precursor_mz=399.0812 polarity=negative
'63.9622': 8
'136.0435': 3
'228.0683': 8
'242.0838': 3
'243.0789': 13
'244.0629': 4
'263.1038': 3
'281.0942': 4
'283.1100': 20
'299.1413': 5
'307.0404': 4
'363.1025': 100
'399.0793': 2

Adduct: [M+Cl]-
Candidate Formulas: C15H17FN6O2S (+0.1 ppm), C13H27F2O3PS2 (+2.9 ppm), C14H21FN2O6S (+3.7 ppm); 62 CHNOPSFCl formulas within 5 ppm
Formula: C15H17FN6O2S
Fragments: 228.0683 C11H7FN5-, 136.0435 C4H10NO2S-, 63.9622 O2S-
Smiles: n1cc(-c2cc(F)c3nc(N)nn3c2)cc(S(=O)(=O)NC(C)(C)C)c1
Instrument: Orbitrap ID-X, MSn scans merged into one pseudo-MS2
Collision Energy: merged NCE 15/20/40/60
